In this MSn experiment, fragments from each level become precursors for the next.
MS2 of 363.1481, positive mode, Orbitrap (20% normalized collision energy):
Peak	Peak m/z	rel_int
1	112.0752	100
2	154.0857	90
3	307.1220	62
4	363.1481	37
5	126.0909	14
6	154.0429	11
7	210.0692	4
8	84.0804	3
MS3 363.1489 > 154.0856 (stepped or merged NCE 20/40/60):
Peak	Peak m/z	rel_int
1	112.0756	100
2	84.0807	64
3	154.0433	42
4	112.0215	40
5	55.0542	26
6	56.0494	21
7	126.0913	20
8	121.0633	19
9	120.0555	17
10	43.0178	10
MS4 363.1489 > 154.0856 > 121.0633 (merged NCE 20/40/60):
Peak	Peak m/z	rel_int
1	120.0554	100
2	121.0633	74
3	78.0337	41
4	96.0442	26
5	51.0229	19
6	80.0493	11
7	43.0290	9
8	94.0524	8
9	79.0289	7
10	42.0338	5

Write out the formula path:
C17H23N4O3S+ -(C9H11N3OS)-> C8H12NO2+
Question: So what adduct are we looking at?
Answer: [M+H]+
Question: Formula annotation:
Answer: C17H22N4O3S
Question: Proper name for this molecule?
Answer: 1-ACETYL-N-[5-(5-ETHYL-1,3,4-OXADIAZOL-2-YL)-2-METHYLTHIOPHEN-3-YL]PIPERIDINE-4-CARBOXAMIDE
Question: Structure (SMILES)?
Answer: CCc1nnc(-c2cc(NC(=O)C3CCN(C(C)=O)CC3)c(C)s2)o1
